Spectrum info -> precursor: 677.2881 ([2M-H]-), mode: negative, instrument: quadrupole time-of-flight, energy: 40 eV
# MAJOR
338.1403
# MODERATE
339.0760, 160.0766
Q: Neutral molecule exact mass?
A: 339.1471
Q: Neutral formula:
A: C20H21NO4
Q: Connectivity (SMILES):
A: COc1cccc(C(CC(=O)O)NC(=O)c2cccc3c2CCC3)c1
Q: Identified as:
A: 3-[(2,3-dihydro-1H-inden-4-yl)formamido]-3-(3-methoxyphenyl)propanoic acid
